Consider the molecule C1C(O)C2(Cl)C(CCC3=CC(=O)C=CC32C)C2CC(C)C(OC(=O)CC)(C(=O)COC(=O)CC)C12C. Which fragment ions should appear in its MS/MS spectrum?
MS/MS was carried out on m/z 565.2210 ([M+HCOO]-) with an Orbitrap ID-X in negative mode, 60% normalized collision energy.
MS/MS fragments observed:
m/z (Th);I(rel);assignment
44.9978;100;CHO2-
73.0290;6;C3H5O2-
80.9744;8;
